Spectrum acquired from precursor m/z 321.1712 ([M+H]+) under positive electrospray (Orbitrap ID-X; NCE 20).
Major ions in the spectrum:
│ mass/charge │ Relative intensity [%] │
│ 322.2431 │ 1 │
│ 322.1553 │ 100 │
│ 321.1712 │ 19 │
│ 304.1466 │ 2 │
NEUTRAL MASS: 320.1637
FORMULA: C19H20N4O
SMILES: NC(=O)c1cccc2cn(-c3ccc(C4CCCNC4)cc3)nc12
NAME: Niraparib
